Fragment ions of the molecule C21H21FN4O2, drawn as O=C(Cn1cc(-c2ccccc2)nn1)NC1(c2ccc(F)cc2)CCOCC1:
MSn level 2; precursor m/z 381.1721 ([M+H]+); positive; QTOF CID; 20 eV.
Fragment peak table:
109.045 7 | 135.061 4 | 147.092 6 | 149.077 7 | 151.056 3 | 161.077 6 | 179.087 55 | 203.094 100 | 381.173 5
Ion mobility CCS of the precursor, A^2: 196.9
